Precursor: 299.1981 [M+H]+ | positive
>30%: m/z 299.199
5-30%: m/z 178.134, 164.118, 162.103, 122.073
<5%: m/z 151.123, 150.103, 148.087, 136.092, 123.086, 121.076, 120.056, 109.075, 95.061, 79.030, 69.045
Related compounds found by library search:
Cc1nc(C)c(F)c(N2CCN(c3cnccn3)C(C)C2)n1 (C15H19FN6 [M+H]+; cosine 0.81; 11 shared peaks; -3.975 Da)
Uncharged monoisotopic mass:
298.1906
Formulas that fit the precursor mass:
C16H22N6 (+0.8 ppm), C8H26N8O2S (+3.0 ppm), C15H26F4O (-3.9 ppm), C11H28FN4O2P (-8.6 ppm), C9H27N6O3P (+8.7 ppm); 16 CHNOPSFCl formulas within 10 ppm
Which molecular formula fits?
C16H22N6
Fragment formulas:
178.134 C10H16N3+, 164.118 C9H14N3+, 162.103 C9H12N3+, 148.087 C8H10N3+, 122.073 C6H8N3+, 109.075 C6H9N2+, 95.061 C5H7N2+, 79.030 C4H3N2+
Structure, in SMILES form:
CC(C)c1nccc(N2CCN(c3cnccn3)C(C)C2)n1
Proper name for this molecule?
4-[3-methyl-4-(pyrazin-2-yl)piperazin-1-yl]-2-(propan-2-yl)pyrimidine
Instrument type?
Bruker timsTOF Pro 2
Energy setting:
stepped 20/40/60 eV
Collision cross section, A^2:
175.8
